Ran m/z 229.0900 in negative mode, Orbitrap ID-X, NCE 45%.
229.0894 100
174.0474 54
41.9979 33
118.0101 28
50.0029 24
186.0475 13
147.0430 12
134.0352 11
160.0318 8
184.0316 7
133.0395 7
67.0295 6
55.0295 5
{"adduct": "[M-H]-", "formula": "C9H12F2N4O", "diagnostic_ions": "41.9979 = cyanate", "groups": "secondary amine; piperazine; pyrimidine", "smiles": "O=c1cc(C(F)F)[nH]c(N2CCNCC2)n1"}
